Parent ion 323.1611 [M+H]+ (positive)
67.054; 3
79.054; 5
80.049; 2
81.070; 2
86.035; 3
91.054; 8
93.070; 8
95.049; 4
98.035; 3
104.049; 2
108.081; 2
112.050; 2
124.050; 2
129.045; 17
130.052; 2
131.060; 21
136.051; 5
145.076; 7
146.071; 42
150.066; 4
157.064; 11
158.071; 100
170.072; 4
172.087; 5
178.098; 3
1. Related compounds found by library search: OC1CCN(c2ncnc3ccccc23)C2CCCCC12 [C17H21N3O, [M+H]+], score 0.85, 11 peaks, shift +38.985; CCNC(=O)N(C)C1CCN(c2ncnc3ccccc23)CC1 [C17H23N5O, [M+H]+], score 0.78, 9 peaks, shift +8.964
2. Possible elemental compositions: C13H23FN2O6 (-0.6 ppm), C17H18N6O (-1.2 ppm), C9H20ClFN10 (-2.1 ppm); 18 CHNOPSFCl formulas within 5 ppm
3. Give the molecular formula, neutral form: C17H18N6O
4. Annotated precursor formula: C17H19N6O+
5. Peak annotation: 158.071 C9H8N3+; 157.064 C9H7N3+; 146.071 C8H8N3+; 131.060 C8H7N2+; 129.045 C8H5N2+
6. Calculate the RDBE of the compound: 12
7. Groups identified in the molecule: benzene ring; pyrrolidine; pyrimidine
8. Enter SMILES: O=c1[nH]nc(C2C(C3CC3)CCN2c2ncnc3ccccc23)[nH]1
9. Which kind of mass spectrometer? Orbitrap ID-X
10. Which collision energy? NCE 60
